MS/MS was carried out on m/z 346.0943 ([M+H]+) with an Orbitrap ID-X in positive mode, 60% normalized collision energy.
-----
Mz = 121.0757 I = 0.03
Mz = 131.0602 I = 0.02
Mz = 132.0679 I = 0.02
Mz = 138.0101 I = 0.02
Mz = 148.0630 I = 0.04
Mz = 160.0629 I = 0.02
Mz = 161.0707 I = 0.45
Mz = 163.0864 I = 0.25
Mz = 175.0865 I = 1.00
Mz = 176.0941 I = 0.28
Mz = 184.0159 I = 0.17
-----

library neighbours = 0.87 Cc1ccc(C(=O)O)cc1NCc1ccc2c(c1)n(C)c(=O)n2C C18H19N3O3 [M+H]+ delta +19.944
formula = C17H16ClN3O3
smiles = Cn1c(=O)n(C)c2cc(CNc3ccc(Cl)c(C(=O)O)c3)ccc21
